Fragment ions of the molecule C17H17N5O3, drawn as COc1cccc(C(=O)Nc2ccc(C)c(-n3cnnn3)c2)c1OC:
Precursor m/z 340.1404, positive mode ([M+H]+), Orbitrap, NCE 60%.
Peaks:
BEGIN PEAKS
122.0361, 100
121.0283, 36
95.0490, 34
165.0546, 33
109.0282, 10
150.0311, 10
79.0540, 9
168.0417, 8
77.0384, 7
105.0446, 7
137.0232, 5
94.0411, 5
END PEAKS
